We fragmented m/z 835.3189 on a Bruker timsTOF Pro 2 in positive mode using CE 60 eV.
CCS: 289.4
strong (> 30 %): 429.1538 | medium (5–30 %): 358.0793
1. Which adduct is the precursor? [2M+Na]+
2. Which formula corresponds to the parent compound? C22H22N4O4
3. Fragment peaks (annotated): 429.1538 C22H22N4NaO4+, 358.0793 C18H13N3NaO4+
4. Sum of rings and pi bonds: 14
5. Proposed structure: COc1cc(NC(=O)c2cnc3ccccc3n2)c(C(=O)N2CCCC2)cc1OC
